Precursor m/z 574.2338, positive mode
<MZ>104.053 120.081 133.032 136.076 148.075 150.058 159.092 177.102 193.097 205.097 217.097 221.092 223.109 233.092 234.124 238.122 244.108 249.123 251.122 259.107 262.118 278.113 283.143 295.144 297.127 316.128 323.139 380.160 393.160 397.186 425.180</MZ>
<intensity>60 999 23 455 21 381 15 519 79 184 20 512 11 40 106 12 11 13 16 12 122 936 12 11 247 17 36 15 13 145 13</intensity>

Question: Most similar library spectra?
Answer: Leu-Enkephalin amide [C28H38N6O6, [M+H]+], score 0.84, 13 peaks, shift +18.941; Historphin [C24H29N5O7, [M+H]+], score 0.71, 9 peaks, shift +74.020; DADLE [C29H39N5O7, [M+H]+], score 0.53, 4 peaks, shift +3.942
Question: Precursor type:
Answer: [M+H]+
Question: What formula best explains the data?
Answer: C27H35N5O7S
Question: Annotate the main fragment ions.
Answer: 278.113 C13H16N3O4+, 177.102 C10H13N2O+, 120.081 C8H10N+
Question: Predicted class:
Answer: Carboxylic acids and derivatives / Amino acids, peptides, and analogues
Question: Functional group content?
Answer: carboxylic acid; amide; phenol; primary amine; thioether; benzene ring
Question: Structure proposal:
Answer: CSCCC(NC(=O)C(Cc1ccccc1)NC(=O)CNC(=O)CNC(=O)C(N)Cc1ccc(O)cc1)C(=O)O
Question: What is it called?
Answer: MET-enkephalin
Question: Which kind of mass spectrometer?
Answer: Orbitrap ID-X
Question: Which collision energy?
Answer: NCE 30
